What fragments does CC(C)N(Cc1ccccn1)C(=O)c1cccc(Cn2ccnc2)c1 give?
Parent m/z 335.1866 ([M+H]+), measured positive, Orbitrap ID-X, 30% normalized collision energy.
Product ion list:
tall	119.049
medium	185.071, 225.103, 267.149
short	91.054, 133.076, 249.139, 293.140, 335.187
